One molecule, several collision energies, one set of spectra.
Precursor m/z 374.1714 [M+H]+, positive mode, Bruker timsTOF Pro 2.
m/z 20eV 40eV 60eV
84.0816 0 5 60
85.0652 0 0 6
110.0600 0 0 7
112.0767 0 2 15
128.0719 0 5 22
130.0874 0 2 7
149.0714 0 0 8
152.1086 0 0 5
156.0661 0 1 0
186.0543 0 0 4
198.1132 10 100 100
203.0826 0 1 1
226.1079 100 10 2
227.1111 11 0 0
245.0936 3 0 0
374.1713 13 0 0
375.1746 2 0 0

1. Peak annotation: 198.1132 C10H16NO3+; 128.0719 C6H10NO2+; 112.0767 C6H10NO+; 84.0816 C5H10N+
2. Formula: C19H23N3O5
3. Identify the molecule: 1-{4-[3-(4-methoxyphenyl)-1,2,4-oxadiazol-5-yl]butanoyl}-3-methylpyrrolidine-3-carboxylic acid
4. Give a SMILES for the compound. COc1ccc(-c2noc(CCCC(=O)N3CCC(C)(C(=O)O)C3)n2)cc1
